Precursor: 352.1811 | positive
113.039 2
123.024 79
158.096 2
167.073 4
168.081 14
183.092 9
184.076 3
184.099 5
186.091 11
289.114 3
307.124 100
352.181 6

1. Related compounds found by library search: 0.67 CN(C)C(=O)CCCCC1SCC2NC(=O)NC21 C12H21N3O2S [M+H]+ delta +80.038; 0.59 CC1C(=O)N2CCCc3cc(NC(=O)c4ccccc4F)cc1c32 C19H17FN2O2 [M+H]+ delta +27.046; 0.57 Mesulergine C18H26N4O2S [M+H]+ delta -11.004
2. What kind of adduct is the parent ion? [M+H]+
3. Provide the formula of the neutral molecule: C21H22FN3O
4. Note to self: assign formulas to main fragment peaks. 307.124 C19H16FN2O+; 168.081 C12H10N+; 123.024 C7H4FO+
5. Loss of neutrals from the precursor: C2H7N (dimethylamine or ethylamine) to 307.124
6. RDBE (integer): 12
7. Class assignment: Carbazoles
8. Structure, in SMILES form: CN(C)C1CCc2[nH]c3ccc(NC(=O)c4ccc(F)cc4)cc3c2C1
9. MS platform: Orbitrap ID-X
10. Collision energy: merged NCE 20/30/60
